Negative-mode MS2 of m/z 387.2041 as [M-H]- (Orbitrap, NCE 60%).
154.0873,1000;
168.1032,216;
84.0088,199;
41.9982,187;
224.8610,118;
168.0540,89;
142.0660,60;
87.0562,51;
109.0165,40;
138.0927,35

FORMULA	C20H28N4O4
PRECURSOR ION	C20H27N4O4-
RDBE	9
CLASS	Carboxylic acids and derivatives / Amino acids, peptides, and analogues
SMILES	CNC(=O)C(Cc1c[nH]c2ccccc12)NC(=O)C(CC(=O)NO)CC(C)C
NAME	Ilomastat
